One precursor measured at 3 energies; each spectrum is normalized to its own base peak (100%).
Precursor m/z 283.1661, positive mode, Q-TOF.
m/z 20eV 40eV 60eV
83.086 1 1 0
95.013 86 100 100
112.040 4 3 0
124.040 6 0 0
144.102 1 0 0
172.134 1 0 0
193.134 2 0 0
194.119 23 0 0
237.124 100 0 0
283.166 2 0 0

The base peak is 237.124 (C12H17N2O3+) when the collision energy is low and 95.013 (C5H3O2+) when it is high.
1. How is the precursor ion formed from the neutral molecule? [M+H]+
2. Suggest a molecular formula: C14H22N2O4
3. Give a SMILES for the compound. CCOC(=O)NC(CNC(=O)c1ccco1)CC(C)C
